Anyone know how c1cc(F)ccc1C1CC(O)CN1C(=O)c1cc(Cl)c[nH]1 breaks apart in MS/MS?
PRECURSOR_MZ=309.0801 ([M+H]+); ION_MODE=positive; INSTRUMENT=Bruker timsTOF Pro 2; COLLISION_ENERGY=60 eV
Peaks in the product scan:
tall [over 30%]: 99.995 [C4H3ClN+] 116.062 [C9H8+] 127.054 [C10H7+] 127.990 [C5H3ClNO+] 146.053 [C10H7F+] | medium [5 to 30%]: 72.984 86.061 [C4H8NO+] 109.045 [C7H6F+] 115.054 [C9H7+] 117.065 135.061 [C9H8F+] 145.045 [C10H6F+] | short [up to 5%]: 68.050 [C4H6N+] 101.039 103.054 [C8H7+] 114.011 134.019 135.022 149.041 [C9H6FO+] 150.045
Collision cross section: 168.7
